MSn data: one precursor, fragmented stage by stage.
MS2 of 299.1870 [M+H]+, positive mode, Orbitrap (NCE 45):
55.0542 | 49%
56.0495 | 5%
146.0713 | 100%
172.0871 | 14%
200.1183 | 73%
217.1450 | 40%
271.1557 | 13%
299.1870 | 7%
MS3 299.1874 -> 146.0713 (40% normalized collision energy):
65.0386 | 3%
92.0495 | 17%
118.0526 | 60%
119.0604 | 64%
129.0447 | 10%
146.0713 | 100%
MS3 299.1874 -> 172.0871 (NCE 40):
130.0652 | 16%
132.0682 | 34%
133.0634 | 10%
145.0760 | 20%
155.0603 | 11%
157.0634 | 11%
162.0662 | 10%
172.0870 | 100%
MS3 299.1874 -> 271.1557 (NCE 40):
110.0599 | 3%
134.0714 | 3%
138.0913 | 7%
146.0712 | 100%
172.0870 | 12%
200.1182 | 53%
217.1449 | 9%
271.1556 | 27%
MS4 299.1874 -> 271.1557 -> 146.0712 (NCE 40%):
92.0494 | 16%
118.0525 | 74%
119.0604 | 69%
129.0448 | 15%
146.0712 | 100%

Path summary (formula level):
C17H23N4O+ -(C9H15NO)-> C8H8N3+
C17H23N4O+ -(C7H13NO)-> C10H10N3+
C17H23N4O+ -(C2H4)-> C15H19N4O+ -(C7H11NO)-> C8H8N3+
1. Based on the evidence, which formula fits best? C17H22N4O
2. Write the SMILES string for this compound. O=C(NC1CCN(c2nc3ccccc3[nH]2)CC1)C1CCC1
